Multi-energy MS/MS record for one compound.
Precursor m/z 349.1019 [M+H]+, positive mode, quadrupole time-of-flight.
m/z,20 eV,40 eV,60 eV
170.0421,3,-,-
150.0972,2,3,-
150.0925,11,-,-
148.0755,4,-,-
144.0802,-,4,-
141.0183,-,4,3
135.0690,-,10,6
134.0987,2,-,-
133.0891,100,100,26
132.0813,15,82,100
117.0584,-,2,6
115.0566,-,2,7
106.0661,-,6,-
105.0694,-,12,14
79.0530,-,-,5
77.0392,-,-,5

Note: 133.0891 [C9H11N+] is the top peak at low CE, replaced by 132.0813 [C9H10N+] once the energy is high.
1. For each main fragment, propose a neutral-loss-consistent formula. 133.0891 C9H11N+; 132.0813 C9H10N+; 105.0694 C8H9+
2. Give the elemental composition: C17H17FN2O3S
3. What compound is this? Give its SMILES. CC(=O)Nc1cc(S(=O)(=O)Nc2ccc3c(c2)CCC3)ccc1F
4. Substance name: N-{5-[(2,3-dihydro-1H-inden-5-yl)sulfamoyl]-2-fluorophenyl}acetamide
